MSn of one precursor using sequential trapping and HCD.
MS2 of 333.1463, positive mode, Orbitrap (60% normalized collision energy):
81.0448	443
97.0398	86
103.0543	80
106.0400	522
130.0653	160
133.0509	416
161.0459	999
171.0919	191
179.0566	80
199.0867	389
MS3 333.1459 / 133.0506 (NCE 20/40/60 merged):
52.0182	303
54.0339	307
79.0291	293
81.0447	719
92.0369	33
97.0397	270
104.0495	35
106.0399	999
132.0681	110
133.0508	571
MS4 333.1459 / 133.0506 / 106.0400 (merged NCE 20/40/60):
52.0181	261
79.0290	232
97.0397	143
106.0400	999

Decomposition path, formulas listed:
C18H17N6O+, minus C12H12N2O gives C6H5N4+, minus CHN gives C5H4N3+
{"adduct": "[M+H]+", "formula": "C18H16N6O", "smiles": "c1(-n2nc(C)cc2C)ccc(C(=O)Nc2cn3cccnc3n2)cc1", "name": "4-(3,5-dimethyl-1H-pyrazol-1-yl)-N-{imidazo[1,2-a]pyrimidin-2-yl}benzamide"}
